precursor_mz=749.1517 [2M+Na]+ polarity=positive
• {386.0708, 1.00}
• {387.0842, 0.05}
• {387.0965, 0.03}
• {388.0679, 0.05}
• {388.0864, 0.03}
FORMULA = C17H18ClN3O2S
INSTRUMENT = Bruker timsTOF Pro 2
COLLISION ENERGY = 20 eV
CCS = 248.9
